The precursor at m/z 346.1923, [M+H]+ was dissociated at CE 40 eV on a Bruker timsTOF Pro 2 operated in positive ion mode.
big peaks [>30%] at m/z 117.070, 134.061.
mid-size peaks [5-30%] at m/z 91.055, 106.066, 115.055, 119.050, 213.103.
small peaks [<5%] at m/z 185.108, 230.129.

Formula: C22H23N3O
Smiles: Cc1cc(C)n(Cc2cccc(C(=O)NC3CCc4ccccc43)c2)n1
